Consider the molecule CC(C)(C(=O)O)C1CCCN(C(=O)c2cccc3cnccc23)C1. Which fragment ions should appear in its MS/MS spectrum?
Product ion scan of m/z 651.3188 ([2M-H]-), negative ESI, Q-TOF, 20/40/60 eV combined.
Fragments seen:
MINOR (<5%)	281.1666 [C18H21N2O-]; 279.1517 [C18H19N2O-]
MODERATE (5-30%)	128.0499 [C9H6N-]
MAJOR (>30%)	325.1570 [C19H21N2O3-]
CCS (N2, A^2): 250.8
